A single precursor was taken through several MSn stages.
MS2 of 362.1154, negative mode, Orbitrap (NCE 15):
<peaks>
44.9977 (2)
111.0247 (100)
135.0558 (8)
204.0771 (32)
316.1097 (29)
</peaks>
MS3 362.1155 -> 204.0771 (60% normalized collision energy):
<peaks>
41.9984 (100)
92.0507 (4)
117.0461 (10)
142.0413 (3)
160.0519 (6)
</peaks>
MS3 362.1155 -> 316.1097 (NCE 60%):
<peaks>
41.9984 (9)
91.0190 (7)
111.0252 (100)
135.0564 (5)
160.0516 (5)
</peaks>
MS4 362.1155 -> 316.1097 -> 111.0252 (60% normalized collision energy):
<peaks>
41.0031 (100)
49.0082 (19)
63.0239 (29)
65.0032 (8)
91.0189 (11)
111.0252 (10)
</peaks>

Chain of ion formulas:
C17H17FN3O5- -(C7H7FO3)-> C10H10N3O2-
C17H17FN3O5- -(CH2O2)-> C16H15FN3O3- -(C10H11N3O2)-> C6H4FO-
Q: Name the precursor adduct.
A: [M+HCOO]-
Q: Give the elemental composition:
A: C16H16FN3O3
Q: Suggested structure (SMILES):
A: C(COc1ccc(F)cc1)NC(=O)Nc1cccc(C(N)=O)c1
